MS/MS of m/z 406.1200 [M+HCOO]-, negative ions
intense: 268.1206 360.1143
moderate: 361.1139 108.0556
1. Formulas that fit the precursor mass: C18H20ClF4N (-0.7 ppm), C16H19N5O3S (+2.6 ppm), C10H24N3O9P (-8.9 ppm), C14H24ClF3NO2P (+9.1 ppm), C10H24FN5O4S2 (-9.9 ppm); 87 CHNOPSFCl formulas within 10 ppm
2. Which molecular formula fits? C16H19N5O3S
3. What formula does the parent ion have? C17H20N5O5S-
4. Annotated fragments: 360.1143 C16H18N5O3S-; 268.1206 C14H14N5O-; 108.0556 C5H6N3-
5. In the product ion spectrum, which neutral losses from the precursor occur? CH2O2 (formic acid from the adduct) to 360.1143
6. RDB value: 10
7. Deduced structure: O=C(NCc1nnc2n1CCC2)c1cccc(N2CCCS2(=O)=O)c1
8. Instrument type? Bruker timsTOF Pro 2
9. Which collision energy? 40 eV
10. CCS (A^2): 191.2
